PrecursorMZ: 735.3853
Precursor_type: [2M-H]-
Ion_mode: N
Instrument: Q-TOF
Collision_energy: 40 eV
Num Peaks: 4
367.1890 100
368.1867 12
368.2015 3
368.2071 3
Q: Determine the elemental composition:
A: C19H24N6O2
